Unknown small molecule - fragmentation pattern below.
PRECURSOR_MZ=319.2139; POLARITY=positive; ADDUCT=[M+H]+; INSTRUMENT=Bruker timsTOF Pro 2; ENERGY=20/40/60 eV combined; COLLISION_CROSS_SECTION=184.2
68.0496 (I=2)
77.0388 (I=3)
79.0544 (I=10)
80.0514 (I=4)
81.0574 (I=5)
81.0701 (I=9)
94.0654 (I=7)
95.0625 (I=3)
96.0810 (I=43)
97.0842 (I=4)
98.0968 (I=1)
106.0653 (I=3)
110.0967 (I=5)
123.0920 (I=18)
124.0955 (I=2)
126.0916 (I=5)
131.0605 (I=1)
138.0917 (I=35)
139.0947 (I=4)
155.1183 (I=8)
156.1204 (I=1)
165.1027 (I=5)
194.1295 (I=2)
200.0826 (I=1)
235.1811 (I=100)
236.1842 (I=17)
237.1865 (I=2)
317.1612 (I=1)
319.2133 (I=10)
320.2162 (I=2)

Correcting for [M+H]+, the parent compound comes out at 319.2139 - 1.0073 = 318.2066 Da.
Tolerance 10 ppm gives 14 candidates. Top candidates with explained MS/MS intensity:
C14H27FN4O3 -0.3 ppm, 50%
C15H31N2O3P -1.9 ppm, 51%
C17H26N4O2 +3.3 ppm, 87%
C12H27ClN8 +6.0 ppm, 68%
C10H23FN10O +8.1 ppm, 87%
Rather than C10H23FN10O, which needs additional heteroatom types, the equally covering C17H26N4O2 is selected (+3.3 ppm, RDBE 7).
The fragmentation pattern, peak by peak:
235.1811 C14H23N2O+, loss of C3H4N2O
155.1183 C8H15N2O+, loss of C9H12N2O
138.0917 C8H12NO+, loss of C9H15N3O
123.0920 C7H11N2+, loss of C10H16N2O2
110.0967 C7H12N+, loss of C10H15N3O2
96.0810 C6H10N+, loss of C11H17N3O2
94.0654 C6H8N+, loss of C11H19N3O2
81.0701 C6H9+, loss of C11H18N4O2
79.0544 C6H7+, loss of C11H20N4O2
Observed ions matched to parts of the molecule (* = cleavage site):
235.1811 *C1(NCc2ncc(C(C)(C)C)o2)CCCCC1
155.1183 *NCc1ncc(C(C)(C)C)o1
138.0917 *Cc1ncc(C(C)(C)C)o1
110.0967 *CNC1(*)CCCCC1
Note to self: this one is Cc1nc(C2(NCc3ncc(C(C)(C)C)o3)CCCCC2)no1, C17H26N4O2.
